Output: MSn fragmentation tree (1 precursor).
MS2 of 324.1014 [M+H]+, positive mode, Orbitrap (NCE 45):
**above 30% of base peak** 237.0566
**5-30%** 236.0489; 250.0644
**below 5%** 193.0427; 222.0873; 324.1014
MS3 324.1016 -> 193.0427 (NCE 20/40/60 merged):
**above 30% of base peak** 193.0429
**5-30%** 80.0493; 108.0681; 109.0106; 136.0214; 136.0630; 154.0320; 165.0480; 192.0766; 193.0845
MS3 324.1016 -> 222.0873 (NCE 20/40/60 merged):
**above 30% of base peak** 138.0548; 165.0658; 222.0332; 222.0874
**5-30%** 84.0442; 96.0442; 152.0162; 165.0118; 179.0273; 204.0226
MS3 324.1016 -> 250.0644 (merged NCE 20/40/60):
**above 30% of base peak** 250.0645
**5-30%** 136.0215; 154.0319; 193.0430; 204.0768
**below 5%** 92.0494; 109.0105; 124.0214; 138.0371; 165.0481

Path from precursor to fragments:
C14H18N3O4S+ -(C3H6O2)-> C11H12N3O2S+
Molecular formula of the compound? C14H17N3O4S
What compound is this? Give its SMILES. CCOC(=O)CSc1c(C)cnc2c1c(=O)n(C)c(=O)n2C
